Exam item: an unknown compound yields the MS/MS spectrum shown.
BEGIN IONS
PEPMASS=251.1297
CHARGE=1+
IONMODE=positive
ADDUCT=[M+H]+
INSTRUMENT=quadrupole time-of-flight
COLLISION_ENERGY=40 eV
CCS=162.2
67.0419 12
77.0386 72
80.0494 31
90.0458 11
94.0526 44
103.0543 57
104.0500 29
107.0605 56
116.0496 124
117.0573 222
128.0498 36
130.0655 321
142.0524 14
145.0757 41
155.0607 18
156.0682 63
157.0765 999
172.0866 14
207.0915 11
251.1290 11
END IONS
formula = C15H14N4
groups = aniline nitrogen, benzene ring, pyridine, pyrazole
smiles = c1ccc(-n2ccc(CNc3cccnc3)n2)cc1
